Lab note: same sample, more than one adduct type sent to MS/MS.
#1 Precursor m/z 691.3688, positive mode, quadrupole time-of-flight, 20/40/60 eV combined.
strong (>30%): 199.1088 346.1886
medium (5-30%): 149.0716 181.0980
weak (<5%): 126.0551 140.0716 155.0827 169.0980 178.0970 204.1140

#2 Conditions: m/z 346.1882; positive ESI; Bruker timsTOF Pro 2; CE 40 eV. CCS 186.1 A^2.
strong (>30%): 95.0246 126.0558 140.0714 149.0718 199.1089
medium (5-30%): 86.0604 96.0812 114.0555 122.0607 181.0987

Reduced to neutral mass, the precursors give 345.1808 from 691.3688 as [2M+H]+, 345.1809 from 346.1882 as [M+H]+.
Give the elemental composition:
C17H23N5O3
For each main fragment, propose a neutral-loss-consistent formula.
from the [2M+H]+ precursor, 346.1886 C17H24N5O3+, 181.0980 C9H13N2O2+, 149.0716 C8H9N2O+
Structure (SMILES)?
CNC(=O)C1CC(=O)N(C2CN(C(=O)c3cnn(CC4CC4)c3)C2)C1
